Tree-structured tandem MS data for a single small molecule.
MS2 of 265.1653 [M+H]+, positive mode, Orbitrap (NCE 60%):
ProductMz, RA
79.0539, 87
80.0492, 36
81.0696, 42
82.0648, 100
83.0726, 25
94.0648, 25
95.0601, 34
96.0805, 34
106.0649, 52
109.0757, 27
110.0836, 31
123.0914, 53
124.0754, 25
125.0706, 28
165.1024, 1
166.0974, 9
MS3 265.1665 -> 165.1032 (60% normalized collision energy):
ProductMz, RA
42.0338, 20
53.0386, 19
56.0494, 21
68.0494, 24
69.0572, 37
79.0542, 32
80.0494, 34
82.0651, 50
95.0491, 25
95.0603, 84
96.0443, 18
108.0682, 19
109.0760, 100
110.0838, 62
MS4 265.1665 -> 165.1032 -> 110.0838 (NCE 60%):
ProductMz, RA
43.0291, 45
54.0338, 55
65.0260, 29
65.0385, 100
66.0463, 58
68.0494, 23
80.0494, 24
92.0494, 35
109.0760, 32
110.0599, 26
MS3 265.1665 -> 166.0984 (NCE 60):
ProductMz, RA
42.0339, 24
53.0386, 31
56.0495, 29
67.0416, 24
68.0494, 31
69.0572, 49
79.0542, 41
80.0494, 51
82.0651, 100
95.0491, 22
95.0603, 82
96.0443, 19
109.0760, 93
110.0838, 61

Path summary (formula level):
C13H21N4O2+ -(C4H8N2O)-> C9H13N2O+ -(C3H3O)-> C6H10N2+
C13H21N4O2+ -(C5H9NO)-> C8H12N3O+
Molecular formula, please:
C13H20N4O2
Structure, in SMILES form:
C(c1noc(C)n1)C1CCN(C(=O)NC2CC2)CC1
